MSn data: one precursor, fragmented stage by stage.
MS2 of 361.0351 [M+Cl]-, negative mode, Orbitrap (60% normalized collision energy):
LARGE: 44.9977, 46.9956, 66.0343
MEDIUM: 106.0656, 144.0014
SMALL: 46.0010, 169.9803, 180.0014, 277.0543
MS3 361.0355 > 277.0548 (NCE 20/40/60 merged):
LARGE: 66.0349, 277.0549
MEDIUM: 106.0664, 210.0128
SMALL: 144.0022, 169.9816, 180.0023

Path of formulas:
C15H16Cl2FN2OS- -(CH5ClS)-> C14H11ClFN2O-
1. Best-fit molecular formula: C15H16ClFN2OS
2. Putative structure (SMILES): CSCCC(C(=O)Nc1ccc(F)c(Cl)c1)n1cccc1
